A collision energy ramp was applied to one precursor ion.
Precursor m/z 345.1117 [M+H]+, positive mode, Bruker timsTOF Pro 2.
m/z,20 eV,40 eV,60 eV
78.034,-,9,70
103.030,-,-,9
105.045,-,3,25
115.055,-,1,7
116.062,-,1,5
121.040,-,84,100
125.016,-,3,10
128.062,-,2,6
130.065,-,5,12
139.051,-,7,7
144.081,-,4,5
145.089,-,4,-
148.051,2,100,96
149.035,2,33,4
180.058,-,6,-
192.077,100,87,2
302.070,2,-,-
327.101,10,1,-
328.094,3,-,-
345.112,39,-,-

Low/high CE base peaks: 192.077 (C9H10N3O2+) / 121.040 (C6H5N2O+).
Formula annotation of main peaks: 192.077 C9H10N3O2+, 149.035 C7H5N2O2+, 148.051 C7H6N3O+, 130.065 C9H8N+, 125.016 C7H6Cl+, 121.040 C6H5N2O+, 105.045 C6H5N2+, 78.034 C5H4N+. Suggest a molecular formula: C17H17ClN4O2. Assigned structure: C1CN(C(=O)c2ccc(C(N)=O)cn2)C(c2ccccc2Cl)CN1.
